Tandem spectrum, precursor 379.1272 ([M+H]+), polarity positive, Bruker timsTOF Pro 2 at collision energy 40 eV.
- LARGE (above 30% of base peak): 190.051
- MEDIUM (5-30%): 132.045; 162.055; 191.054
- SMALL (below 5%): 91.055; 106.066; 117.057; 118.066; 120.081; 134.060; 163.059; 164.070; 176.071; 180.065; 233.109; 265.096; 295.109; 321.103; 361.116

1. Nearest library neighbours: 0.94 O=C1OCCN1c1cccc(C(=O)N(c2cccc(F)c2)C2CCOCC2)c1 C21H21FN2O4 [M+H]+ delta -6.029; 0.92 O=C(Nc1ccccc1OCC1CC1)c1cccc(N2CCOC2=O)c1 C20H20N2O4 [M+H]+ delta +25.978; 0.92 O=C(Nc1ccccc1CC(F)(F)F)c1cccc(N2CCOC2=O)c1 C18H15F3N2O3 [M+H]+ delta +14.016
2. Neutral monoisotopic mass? 378.1191
3. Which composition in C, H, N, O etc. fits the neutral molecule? C19H17F3N2O3
4. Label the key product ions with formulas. 190.051 C10H8NO3+, 164.070 C9H10NO2+, 162.055 C9H8NO2+, 134.060 C8H8NO+, 132.045 C8H6NO+
5. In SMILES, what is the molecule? O=C(Nc1ccccc1CCC(F)(F)F)c1cccc(N2CCOC2=O)c1
